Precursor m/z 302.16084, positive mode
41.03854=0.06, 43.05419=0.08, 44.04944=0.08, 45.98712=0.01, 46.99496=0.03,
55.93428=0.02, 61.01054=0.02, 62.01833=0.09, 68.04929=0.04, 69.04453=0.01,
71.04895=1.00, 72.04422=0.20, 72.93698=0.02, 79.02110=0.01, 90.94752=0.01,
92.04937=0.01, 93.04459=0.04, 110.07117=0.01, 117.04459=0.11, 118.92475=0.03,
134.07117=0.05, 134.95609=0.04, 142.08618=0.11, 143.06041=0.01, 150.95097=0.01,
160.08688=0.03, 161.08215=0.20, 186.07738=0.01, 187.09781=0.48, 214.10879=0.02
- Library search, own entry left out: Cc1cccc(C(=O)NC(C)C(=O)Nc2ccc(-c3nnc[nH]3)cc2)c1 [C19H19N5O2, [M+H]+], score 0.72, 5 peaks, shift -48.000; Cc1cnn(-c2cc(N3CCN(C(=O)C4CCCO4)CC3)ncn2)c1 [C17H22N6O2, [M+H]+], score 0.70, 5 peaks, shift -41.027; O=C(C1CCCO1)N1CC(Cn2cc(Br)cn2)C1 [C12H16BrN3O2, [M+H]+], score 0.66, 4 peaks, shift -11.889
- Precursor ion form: [M+H]+
- Anyone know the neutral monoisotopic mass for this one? 301.1539
- Formula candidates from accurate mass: C12H23ClF3N3 (+1.0 ppm), C15H19N5O2 (-1.0 ppm), C9H25Cl2N7 (-4.3 ppm); 12 CHNOPSFCl formulas within 5 ppm
- Proposed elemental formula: C15H19N5O2
- Double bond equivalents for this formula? 9
- Structure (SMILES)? C1CCC(C(=O)NCCNc2cc(-n3cccc3)ncn2)O1
- Instrument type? Orbitrap ID-X
- Energy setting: NCE 60
